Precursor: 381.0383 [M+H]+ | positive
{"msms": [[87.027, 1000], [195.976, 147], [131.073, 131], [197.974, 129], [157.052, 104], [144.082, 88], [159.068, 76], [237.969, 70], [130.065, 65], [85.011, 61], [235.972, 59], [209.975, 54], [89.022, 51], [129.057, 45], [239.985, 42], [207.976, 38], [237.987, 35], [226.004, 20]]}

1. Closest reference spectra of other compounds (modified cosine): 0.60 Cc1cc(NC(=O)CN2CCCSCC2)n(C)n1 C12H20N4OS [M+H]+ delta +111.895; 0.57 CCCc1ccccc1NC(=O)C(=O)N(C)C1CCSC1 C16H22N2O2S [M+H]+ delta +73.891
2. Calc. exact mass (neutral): 380.0306
3. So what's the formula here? C15H17BrN4OS
4. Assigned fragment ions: 87.027 C4H7S+, 85.011 C4H5S+
5. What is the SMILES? C1CC(N(C)C(=O)c2nnn(-c3cccc(Br)c3)c2C)CS1
6. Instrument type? Bruker timsTOF Pro 2
7. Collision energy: 40 eV
8. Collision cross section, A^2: 184.6
